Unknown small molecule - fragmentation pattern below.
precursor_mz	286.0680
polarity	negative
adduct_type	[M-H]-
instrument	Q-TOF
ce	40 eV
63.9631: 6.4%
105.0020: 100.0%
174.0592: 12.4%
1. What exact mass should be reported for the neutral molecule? 287.0747
2. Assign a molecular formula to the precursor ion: C13H17ClNO2S-
3. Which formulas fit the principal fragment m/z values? 174.0592 C7H12NO2S-, 105.0020 C3H5O2S-, 63.9631 O2S-
4. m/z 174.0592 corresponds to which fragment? C7H12NO2S-
5. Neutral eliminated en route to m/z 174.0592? C6H5Cl
6. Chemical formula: C13H18ClNO2S
7. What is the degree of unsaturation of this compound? 5
8. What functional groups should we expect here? sulfonamide; benzene ring; aryl chloride
9. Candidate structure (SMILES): CC(C)C(NS(=O)(=O)C1CC1)c1ccccc1Cl
10. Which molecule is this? N-[1-(2-chlorophenyl)-2-methylpropyl]cyclopropanesulfonamide
